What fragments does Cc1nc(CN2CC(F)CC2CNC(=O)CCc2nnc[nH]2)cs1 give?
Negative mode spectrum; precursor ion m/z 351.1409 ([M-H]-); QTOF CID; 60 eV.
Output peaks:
81.0341 = 10; 94.0411 = 100; 95.0380 = 4; 121.0510 = 14; 122.0359 = 25
